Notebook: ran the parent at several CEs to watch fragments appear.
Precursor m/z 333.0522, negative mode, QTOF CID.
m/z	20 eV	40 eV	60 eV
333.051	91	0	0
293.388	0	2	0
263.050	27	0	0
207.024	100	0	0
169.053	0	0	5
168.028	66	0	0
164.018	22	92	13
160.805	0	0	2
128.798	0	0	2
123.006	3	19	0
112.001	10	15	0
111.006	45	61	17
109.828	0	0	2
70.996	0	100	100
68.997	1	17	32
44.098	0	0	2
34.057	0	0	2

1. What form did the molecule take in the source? [M-H]-
2. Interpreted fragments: 263.050 C12H11N2O3S-, 207.024 C9H7N2O2S-, 168.028 C5H5F3NO2-, 123.006 C4H2F3O-, 68.997 CF3-
3. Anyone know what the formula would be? C13H13F3N2O3S
4. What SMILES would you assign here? Cc1sc(-c2ccco2)nc1C(=O)NCCC(O)C(F)(F)F
